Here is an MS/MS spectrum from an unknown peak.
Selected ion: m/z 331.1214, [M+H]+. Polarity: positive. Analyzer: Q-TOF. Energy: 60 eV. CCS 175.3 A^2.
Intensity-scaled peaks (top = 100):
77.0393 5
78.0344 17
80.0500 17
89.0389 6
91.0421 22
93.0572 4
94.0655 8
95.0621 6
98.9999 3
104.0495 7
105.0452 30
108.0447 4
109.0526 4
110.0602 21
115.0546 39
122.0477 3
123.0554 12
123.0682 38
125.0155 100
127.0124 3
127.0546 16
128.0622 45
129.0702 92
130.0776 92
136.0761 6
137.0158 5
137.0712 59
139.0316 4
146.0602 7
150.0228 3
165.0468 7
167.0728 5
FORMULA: C18H19ClN2O2
SMILES: COc1cc(CNC(=O)C2(Cc3ccccc3Cl)CC2)ccn1
